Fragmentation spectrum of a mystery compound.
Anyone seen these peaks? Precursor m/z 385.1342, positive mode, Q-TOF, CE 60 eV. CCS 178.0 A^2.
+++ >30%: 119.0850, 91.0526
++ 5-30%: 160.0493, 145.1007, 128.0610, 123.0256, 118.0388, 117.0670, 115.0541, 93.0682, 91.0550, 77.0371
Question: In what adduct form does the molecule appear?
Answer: [M+Na]+
Question: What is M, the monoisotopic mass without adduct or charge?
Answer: 362.1442
Question: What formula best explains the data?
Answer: C19H20F2N2O3
Question: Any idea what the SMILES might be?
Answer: CCc1ccc(CNC(=O)CNC(=O)c2ccccc2OC(F)F)cc1
